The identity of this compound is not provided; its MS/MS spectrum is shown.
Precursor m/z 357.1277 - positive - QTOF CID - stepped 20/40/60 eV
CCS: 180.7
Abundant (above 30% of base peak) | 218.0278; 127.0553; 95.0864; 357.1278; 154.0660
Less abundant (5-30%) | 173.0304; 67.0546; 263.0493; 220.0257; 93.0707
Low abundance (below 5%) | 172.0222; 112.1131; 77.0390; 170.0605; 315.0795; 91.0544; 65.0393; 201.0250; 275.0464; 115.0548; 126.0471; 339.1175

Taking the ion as [M+H]+, the neutral mass is 357.1277 - 1.0073 = 356.1204 Da.
Elemental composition C19H20N2O3S (+2.7 ppm, RDBE 11), picked from 99 formulas within 10 ppm.
Fragment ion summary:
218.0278 C11H8NO2S+, loss of C8H13NO
173.0304 C10H7NS+, loss of C9H14NO3
154.0660 C11H8N+, loss of C8H13NO3S
127.0553 C10H7+, loss of C9H14N2O3S
95.0864 C7H11+, loss of C12H10N2O3S
Interpreted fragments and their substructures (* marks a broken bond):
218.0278 *CN1c2cccc3cccc(c23)S1(=O)=O
127.0553 *c1cccc2cccc(*)c12
95.0864 *C(C1CC1)C1CC1
The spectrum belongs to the C19H20N2O3S compound O=C(CN1c2cccc3cccc(c23)S1(=O)=O)NC(C1CC1)C1CC1.
